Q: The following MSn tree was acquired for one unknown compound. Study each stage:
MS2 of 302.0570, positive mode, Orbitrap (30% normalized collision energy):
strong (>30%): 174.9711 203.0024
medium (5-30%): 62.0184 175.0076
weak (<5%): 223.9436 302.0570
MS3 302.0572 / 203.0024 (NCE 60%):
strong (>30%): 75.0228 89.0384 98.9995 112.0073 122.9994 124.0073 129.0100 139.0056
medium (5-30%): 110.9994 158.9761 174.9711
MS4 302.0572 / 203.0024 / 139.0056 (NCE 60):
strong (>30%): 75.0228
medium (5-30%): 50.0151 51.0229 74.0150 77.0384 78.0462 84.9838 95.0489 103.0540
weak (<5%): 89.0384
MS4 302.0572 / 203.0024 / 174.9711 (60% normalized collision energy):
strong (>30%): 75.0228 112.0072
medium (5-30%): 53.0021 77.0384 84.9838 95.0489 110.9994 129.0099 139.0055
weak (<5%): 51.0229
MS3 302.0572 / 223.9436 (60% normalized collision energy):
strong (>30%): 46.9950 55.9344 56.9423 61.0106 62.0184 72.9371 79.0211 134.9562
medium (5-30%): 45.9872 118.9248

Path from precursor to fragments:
C11H14Cl2N5O+, minus C2H5N5 gives C9H9Cl2O+, minus C2H4 gives C7H5Cl2O+
- Identify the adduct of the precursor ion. [M+H]+
- Determine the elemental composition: C11H13Cl2N5O
- Predicted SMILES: c1(OCC)c(Cl)cc(Cl)cc1CNc1nnnn1C
